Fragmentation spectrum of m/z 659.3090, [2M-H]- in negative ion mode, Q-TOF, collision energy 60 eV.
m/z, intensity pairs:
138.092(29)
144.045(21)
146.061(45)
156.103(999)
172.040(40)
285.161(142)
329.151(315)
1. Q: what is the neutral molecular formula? C18H22N2O4
2. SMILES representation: O=C(O)CCC1CCCCN1C(=O)CN1Cc2ccccc2C1=O
